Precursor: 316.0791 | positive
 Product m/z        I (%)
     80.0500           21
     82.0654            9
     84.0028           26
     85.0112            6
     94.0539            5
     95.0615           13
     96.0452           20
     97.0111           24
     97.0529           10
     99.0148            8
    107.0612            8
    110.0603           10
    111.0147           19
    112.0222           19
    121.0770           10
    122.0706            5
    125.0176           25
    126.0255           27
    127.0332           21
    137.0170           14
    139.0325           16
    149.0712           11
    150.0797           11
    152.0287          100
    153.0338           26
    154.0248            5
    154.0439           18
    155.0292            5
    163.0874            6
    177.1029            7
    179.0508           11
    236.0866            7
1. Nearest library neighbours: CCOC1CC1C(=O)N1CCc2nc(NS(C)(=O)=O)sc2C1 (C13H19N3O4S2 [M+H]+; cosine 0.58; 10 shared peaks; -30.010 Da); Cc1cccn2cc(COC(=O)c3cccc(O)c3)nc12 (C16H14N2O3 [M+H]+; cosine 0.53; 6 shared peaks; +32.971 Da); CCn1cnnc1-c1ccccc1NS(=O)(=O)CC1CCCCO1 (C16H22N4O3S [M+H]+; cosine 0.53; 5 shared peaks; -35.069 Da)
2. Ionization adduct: [M+H]+
3. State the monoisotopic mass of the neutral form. 315.0711
4. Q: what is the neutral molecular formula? C12H17N3O3S2
5. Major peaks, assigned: 152.0287 C6H6N3S+; 127.0332 C5H7N2S+; 126.0255 C5H6N2S+; 125.0176 C5H5N2S+; 80.0500 C5H6N+
6. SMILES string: CS(=O)(=O)Nc1nc2c(s1)CN(C(=O)CC1CC1)CC2
7. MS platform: Bruker timsTOF Pro 2
8. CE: 60 eV
9. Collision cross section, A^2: 176.6
